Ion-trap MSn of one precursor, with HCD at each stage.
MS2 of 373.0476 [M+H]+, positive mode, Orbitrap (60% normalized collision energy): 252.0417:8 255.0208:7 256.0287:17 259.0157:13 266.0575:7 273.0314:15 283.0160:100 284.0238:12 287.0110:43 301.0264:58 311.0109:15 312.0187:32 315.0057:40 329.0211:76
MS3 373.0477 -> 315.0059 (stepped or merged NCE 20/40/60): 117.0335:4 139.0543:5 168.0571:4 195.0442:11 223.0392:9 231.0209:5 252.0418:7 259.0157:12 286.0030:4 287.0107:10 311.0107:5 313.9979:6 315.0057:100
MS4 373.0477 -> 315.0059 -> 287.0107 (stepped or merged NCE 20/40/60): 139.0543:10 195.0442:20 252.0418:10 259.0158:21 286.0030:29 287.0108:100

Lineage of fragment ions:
C19H14ClO6+ -(C3H6O)-> C16H8ClO5+ -(CO)-> C15H8ClO4+
1. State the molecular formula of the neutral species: C19H13ClO6
2. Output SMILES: c1cc2oc3cc4c(c(OC)c3c(=O)c2c(OC)c1Cl)C1C=COC1O4
3. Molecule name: Austocystin A
4. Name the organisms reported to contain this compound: Aspergillus ustus
